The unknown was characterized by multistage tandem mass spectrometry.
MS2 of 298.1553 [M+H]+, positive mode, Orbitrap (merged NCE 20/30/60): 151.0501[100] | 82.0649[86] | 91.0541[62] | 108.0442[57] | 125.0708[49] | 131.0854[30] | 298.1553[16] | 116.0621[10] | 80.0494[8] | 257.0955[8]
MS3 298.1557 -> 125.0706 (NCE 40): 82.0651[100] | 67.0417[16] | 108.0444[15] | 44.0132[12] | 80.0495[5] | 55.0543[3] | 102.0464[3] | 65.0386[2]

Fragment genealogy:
C17H20N3O2+ -(C11H11NO)-> C6H9N2O+
Deduce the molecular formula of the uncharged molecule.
C17H19N3O2
Suggested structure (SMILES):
Cn1cc(C(N)=O)cc1C(=O)NCC1CC1c1ccccc1
